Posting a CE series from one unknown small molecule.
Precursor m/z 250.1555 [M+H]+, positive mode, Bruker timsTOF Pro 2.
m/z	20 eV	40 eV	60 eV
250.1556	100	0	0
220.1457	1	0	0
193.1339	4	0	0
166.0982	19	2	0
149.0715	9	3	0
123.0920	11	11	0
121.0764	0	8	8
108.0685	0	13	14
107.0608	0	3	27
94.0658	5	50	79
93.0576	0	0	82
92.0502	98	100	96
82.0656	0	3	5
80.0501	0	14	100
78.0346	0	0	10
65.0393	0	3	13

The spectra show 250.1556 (C13H20N3O2+) as the strongest signal at low energy, with 80.0501 (C5H6N+) taking its place at high energy.
Deduce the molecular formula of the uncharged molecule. C13H19N3O2. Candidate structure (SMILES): CN(Cc1cccnc1)C(=O)NC1CCOCC1.
